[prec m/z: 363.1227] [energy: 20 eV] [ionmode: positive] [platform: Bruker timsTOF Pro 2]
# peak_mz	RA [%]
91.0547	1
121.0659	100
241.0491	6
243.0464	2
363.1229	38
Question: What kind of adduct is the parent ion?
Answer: [M+H]+
Question: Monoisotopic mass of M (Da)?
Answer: 362.1146
Question: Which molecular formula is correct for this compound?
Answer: C17H19ClN4O3
Question: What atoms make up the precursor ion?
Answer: C17H20ClN4O3+
Question: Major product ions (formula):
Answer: 241.0491 C9H10ClN4O2+, 121.0659 C8H9O+
Question: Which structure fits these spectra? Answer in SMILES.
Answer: c1(N2CCOCC2)ncc(Cl)c(C(=O)NCc2cccc(OC)c2)n1
